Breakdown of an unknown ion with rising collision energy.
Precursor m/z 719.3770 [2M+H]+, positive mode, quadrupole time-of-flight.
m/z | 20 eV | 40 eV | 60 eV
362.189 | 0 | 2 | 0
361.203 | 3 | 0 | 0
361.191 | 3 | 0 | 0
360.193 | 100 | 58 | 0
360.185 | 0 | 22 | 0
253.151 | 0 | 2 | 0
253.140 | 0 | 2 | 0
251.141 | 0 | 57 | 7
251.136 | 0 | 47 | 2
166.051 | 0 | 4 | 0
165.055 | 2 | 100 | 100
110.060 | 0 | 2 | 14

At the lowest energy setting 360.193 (C19H26N3O4+) is the base peak; at the highest, 165.055 (C9H9O3+) is.
Determine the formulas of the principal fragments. 360.193 C19H26N3O4+; 251.141 C13H19N2O3+; 165.055 C9H9O3+; 110.060 C6H8NO+
MolecularFormula: C19H25N3O4
Annotated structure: COc1ccc(C(=O)N2CCN(Cc3c(C)noc3C)CC2)cc1OC
